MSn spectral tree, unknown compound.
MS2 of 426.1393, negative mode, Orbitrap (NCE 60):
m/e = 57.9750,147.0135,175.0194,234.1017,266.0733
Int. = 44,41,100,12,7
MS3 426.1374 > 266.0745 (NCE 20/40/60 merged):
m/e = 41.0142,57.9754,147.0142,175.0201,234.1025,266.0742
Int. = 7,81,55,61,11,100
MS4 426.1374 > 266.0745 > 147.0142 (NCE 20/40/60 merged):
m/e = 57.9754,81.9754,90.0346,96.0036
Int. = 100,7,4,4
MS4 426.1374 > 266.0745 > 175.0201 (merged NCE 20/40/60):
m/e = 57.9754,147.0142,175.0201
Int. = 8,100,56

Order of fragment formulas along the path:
C24H20N5OS- -(C9H8N2O)-> C15H12N3S- -(C7H7N2)-> C8H5NS-
C24H20N5OS- -(C9H8N2O)-> C15H12N3S- -(C7H7)-> C8H5N3S-
Ionized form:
[M-H]-
Provide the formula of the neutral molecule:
C24H21N5OS
Canonical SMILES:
Cc1[nH]c(=O)c(C#N)c(C)c1CSc1nnc(-c2ccccc2)n1Cc1ccccc1
